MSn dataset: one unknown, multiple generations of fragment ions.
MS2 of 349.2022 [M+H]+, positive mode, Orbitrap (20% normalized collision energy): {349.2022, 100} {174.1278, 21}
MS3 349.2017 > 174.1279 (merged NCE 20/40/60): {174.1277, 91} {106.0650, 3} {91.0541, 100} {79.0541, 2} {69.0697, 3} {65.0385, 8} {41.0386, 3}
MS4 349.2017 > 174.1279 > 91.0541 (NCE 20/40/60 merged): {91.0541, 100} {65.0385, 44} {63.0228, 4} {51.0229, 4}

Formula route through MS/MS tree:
C21H25N4O+ -(C9H9N3O)-> C12H16N+ -(C5H9N)-> C7H7+
Write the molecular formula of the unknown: C21H24N4O. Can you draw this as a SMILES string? Cc1ccn2cc(C(=O)NC3CCN(Cc4ccccc4)CC3)nc2c1.
